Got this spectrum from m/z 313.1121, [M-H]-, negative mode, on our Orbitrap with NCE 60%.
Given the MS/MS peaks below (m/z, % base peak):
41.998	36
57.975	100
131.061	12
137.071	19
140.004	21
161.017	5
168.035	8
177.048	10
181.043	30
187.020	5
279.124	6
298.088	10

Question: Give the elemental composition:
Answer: C16H18N4OS
Question: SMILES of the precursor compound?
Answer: CCCc1cc(=O)nc(SCc2nc3ccccc3n2C)[nH]1
